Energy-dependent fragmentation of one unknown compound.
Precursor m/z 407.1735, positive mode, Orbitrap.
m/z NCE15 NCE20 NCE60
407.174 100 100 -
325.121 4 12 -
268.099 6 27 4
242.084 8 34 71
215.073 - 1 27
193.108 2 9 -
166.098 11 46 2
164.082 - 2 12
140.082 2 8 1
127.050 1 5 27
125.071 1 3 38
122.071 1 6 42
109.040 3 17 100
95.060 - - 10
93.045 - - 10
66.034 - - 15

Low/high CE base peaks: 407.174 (C20H20FN8O+) / 109.040 (C5H5N2O+).
Question: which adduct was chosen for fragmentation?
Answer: [M+H]+
Question: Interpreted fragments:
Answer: 325.121 C16H14FN6O+; 268.099 C14H11FN5+; 242.084 C12H9FN5+; 215.073 C11H8FN4+; 166.098 C8H12N3O+; 164.082 C8H10N3O+; 122.071 C6H8N3+; 109.040 C5H5N2O+
Question: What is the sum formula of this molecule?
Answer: C20H19FN8O
Question: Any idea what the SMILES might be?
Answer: CN(C(=O)c1ccn(C)n1)C1CN(c2ccc3nnc(-c4cccc(F)c4)n3n2)C1
